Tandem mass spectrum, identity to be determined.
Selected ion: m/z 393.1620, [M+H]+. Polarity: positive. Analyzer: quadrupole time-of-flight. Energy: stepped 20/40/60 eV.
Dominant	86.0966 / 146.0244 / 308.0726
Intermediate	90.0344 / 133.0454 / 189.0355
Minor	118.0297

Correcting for [M+H]+, the parent compound comes out at 393.1620 - 1.0073 = 392.1547 Da.
Accurate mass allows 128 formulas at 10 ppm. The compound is C23H21FN2O3 (+2.8 ppm, 14 rings plus double bonds).
Peak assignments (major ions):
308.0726 C18H11FNO3+, loss of piperidine (C5H11N)
189.0355 C11H6FO2+, loss of C12H16N2O
133.0454 C9H6F+, loss of C14H16N2O3
90.0344 C6H4N+, loss of C17H18FNO3
86.0966 C5H12N+, loss of C18H10FNO3
Proposed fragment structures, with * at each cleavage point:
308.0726 *C(=O)c1ccccc1NC(=O)c1ccc(-c2ccccc2F)o1
189.0355 *C(=O)c1ccc(-c2ccccc2F)o1
90.0344 *Nc1ccccc1*
86.0966 *N1CCCCC1
Matched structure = 5-(2-fluorophenyl)-N-[2-(piperidine-1-carbonyl)phenyl]furan-2-carboxamide, C23H21FN2O3, O=C(Nc1ccccc1C(=O)N1CCCCC1)c1ccc(-c2ccccc2F)o1
